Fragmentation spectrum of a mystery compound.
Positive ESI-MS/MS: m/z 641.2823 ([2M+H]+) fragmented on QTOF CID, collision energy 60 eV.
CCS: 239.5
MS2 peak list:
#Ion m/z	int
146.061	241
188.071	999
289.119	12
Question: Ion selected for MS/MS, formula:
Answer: C32H41N4O10+
Question: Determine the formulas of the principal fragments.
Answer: 188.071 C11H10NO2+; 146.061 C9H8NO+
Question: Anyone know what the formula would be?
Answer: C16H20N2O5
Question: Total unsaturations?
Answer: 8
Question: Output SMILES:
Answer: OC(=O)CN(CCOC)C(=O)c1ccc2c(c1)CCN2C(C)=O
